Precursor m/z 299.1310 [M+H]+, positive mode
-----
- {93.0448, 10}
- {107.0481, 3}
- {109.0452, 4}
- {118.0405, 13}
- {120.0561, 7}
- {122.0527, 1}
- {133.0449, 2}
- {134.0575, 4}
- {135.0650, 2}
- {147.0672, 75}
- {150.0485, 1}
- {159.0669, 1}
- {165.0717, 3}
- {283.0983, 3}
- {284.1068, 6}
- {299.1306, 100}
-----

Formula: C16H15FN4O
Fragments: 284.1068 C15H13FN4O+; 120.0561 C6H6N3+; 118.0405 C6H4N3+
Smiles: COc1cc2c(cc1F)CN(c1ncnc3[nH]ccc13)CC2
Instrument: Bruker timsTOF Pro 2
Collision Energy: 20/40/60 eV combined
Ccs: 171.1
